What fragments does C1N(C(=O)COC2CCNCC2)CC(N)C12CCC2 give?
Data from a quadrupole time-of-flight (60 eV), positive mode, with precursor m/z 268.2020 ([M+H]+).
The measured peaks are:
strong (>30%): 110.0973 [C7H12N+]
medium (5-30%): 77.0396 [C6H5+] 79.0553 [C6H7+] 81.0707 [C6H9+] 82.0660 [C5H8N+] 84.0816 [C5H10N+] 91.0549 [C7H7+] 93.0710 [C7H9+]
weak (<5%): 67.0556 [C5H7+] 68.0509 [C4H6N+] 95.0603 [C5H7N2+] 122.0967 [C8H12N+] 126.1292 [C8H16N+]
